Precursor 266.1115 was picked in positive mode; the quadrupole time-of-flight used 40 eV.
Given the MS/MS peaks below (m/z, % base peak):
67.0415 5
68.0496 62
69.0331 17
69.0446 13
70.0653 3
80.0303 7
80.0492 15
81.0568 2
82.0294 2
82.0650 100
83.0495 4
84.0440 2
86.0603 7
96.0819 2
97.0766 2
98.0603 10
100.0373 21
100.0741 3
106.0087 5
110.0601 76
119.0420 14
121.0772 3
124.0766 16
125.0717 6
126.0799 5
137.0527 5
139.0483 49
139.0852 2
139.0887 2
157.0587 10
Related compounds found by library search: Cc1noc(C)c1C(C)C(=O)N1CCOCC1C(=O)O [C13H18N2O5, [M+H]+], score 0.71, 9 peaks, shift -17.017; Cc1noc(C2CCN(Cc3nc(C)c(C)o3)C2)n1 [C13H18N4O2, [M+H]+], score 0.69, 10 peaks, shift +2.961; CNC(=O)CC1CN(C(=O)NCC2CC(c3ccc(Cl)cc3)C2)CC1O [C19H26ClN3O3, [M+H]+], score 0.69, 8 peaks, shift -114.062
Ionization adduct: [M+H]+
Q: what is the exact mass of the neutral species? 265.1038
Candidate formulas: C12H18ClF2NO (-1.0 ppm), C10H14F3N3O2 (+1.6 ppm), C8H19N5OS2 (+4.2 ppm), C5H15ClF3N7 (+4.8 ppm), C12H21ClFNS (-9.4 ppm); 14 CHNOPSFCl formulas within 10 ppm
Identify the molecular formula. C10H14F3N3O2
Give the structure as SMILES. Cc1noc(C)c1CN(C)C(=O)NCC(F)(F)F
Identified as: 1-[(3,5-dimethyl-1,2-oxazol-4-yl)methyl]-1-methyl-3-(2,2,2-trifluoroethyl)urea
